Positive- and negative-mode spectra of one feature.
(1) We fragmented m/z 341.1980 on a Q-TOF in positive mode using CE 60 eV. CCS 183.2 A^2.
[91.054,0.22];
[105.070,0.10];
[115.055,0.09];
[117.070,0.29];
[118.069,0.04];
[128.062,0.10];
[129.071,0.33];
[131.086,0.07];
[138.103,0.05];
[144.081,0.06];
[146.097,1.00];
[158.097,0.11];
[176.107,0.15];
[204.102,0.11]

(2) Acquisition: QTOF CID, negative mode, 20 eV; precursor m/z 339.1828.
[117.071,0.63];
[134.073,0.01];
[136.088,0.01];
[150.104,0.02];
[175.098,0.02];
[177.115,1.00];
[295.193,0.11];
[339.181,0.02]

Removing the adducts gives 340.1907 from 341.1980 as [M+H]+, 340.1901 from 339.1828 as [M-H]-.
{"formula": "C19H24N4O2", "fragments": "from the [M+H]+ precursor, 176.107 C11H14NO+, 146.097 C10H12N+, 129.071 C10H9+, 117.070 C9H9+, 91.054 C7H7+", "name": "3-phenyl-1-({5H,6H,7H,8H,9H-[1,2,4]triazolo[4,3-a]azepin-3-yl}methyl)pyrrolidine-3-carboxylic acid", "smiles": "O=C(O)C1(c2ccccc2)CCN(Cc2nnc3n2CCCCC3)C1"}
